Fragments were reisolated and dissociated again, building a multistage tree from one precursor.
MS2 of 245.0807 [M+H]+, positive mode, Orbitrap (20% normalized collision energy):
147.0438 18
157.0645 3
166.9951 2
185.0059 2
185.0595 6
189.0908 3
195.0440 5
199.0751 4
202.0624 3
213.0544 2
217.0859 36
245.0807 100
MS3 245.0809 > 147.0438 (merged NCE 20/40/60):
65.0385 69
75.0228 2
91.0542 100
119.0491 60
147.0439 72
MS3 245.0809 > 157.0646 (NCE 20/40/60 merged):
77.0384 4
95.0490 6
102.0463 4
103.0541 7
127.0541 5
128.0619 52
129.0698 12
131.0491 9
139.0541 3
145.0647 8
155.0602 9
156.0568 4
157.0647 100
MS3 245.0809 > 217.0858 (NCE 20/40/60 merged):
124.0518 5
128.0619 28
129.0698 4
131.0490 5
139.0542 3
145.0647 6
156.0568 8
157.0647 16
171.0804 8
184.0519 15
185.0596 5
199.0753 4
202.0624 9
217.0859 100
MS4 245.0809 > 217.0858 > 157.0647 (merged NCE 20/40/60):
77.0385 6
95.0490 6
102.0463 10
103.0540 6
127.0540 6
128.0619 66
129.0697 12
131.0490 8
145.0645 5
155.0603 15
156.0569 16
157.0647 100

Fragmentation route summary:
C14H13O4+ -(CO)-> C13H13O3+ -(C2H4O2)-> C11H9O+
{"formula": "C14H12O4", "name": "6-[2-(4-Hydroxyphenyl)ethenyl]-4-methoxypyran-2-one", "smiles": "COc1cc(C=Cc2ccc(O)cc2)oc(=O)c1"}
